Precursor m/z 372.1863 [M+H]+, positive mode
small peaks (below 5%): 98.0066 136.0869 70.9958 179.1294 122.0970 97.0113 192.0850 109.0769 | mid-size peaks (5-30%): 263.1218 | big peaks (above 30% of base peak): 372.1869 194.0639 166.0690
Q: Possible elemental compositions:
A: C19H25N5OS (+2.8 ppm), C11H21F4N9O (-4.0 ppm), C16H35ClNO2PS (-6.6 ppm), C16H21N9O2 (-7.5 ppm); 55 CHNOPSFCl formulas within 10 ppm
Q: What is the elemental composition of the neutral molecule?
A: C19H25N5OS
Q: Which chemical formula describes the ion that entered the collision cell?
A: C19H26N5OS+
Q: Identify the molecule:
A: 4-[4-(2-cyclopentyl-4-methyl-1,3-thiazole-5-carbonyl)piperazin-1-yl]-2-methylpyrimidine
Q: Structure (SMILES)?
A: Cc1nccc(N2CCN(C(=O)c3sc(C4CCCC4)nc3C)CC2)n1
Q: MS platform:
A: Bruker timsTOF Pro 2
Q: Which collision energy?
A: stepped 20/40/60 eV
Q: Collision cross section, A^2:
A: 200.4
